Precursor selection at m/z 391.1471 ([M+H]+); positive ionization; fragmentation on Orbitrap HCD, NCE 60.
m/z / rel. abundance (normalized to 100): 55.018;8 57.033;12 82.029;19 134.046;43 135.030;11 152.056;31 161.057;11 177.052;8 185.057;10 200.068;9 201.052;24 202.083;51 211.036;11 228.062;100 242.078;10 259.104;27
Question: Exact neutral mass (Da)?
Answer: 390.1400
Question: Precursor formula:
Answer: C15H19N8O5+
Question: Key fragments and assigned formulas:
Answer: 259.104 C10H11N8O+; 242.078 C10H8N7O+; 228.062 C9H6N7O+; 211.036 C9H3N6O+; 202.083 C8H8N7+; 185.057 C8H5N6+; 134.046 C5H4N5+; 57.033 C3H5O+
Question: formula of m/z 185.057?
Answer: C8H5N6+
Question: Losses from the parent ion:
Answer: C5H8O4 (an anhydropentose) to 259.104
Question: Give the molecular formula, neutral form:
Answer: C15H18N8O5
Question: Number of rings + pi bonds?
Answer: 11
Question: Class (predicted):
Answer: Purine nucleosides
Question: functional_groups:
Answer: amide, alcohol, aniline nitrogen, imidazole, pyrazole, pyrimidine
Question: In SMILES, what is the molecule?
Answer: CNC(=O)c1cnn(-c2nc(N)c3ncn(C4OC(CO)C(O)C4O)c3n2)c1
Question: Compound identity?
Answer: Regadenoson
